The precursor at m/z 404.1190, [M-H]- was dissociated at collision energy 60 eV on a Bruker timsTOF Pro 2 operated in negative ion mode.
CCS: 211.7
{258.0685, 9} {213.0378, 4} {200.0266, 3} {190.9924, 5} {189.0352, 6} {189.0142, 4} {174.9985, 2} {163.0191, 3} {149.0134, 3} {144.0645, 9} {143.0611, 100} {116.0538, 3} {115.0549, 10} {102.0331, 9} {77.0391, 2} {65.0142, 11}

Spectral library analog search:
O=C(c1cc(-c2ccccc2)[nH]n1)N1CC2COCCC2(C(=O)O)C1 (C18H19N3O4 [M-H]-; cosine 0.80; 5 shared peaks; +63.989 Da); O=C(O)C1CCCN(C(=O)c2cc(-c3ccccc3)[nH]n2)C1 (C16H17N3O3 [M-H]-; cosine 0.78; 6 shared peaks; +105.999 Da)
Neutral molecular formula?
C21H19N5O2S
Best-matching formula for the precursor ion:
C21H18N5O2S-
For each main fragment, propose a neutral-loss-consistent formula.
189.0142 C9H5N2OS-, 65.0142 C3HN2-
Can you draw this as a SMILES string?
O=C(Nc1ccc2nc(N3CCOCC3)sc2c1)c1cc(-c2ccccc2)[nH]n1
What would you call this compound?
N-[2-(morpholin-4-yl)-1,3-benzothiazol-6-yl]-5-phenyl-1H-pyrazole-3-carboxamide
